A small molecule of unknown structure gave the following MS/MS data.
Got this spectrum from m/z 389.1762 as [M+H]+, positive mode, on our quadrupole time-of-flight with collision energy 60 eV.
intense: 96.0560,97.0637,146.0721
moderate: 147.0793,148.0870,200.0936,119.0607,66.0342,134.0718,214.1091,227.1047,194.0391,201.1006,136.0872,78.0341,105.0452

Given [M+H]+, one obtains M = 389.1762 - 1.0073 = 388.1689 Da.
Formula: C18H24N6O2S, +2.0 ppm, RDBE 10 (one of 107 candidates at 10 ppm).
Sub-formulas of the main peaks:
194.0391 C8H8N3OS+, loss of C10H17N3O
148.0870 C8H10N3+, loss of C10H15N3O2S
146.0721 C8H8N3+, loss of C10H17N3O2S
134.0718 C7H8N3+, loss of C11H17N3O2S
119.0607 C7H7N2+, loss of C11H18N4O2S
96.0560 C4H6N3+, loss of C14H19N3O2S
66.0342 C4H4N+, loss of C14H21N5O2S
Candidate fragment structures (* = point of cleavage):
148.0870 *c1cnc2c(c1)c(C)nn2C
146.0721 *c1cnc2c(c1)c(C)nn2C
96.0560 *Cc1cc(N*)[nH]n1
The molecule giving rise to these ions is Cc1nn(C)c2ncc(S(=O)(=O)Nc3cc(CC4CCCCC4)n[nH]3)cc12 (C18H24N6O2S).
